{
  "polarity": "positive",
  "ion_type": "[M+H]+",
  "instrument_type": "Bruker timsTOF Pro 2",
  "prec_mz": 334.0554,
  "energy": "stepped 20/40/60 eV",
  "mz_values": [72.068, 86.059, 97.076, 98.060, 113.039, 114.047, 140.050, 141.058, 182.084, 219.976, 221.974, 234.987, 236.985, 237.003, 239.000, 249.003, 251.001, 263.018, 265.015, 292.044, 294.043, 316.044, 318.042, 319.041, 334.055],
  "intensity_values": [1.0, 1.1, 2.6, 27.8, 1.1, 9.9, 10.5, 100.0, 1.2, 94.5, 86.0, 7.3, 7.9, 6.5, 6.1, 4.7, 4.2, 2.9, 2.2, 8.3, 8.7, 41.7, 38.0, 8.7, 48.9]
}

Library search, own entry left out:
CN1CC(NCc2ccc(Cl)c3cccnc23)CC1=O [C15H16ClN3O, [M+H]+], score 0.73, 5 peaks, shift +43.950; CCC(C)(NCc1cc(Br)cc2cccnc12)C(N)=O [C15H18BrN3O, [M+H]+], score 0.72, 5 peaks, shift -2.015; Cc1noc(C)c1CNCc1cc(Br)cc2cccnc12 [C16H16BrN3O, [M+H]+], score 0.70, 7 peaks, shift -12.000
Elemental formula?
C15H16BrN3O
Structure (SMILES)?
O=C1CCN(Cc2cc(Br)cc3cccnc23)CCN1
